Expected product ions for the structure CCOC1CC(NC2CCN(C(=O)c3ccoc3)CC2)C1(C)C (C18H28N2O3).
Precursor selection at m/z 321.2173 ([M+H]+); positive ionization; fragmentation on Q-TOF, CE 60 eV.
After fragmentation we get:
{77.0388(0.10); 79.0544(0.44); 81.0700(0.43); 95.0131(1.00)}
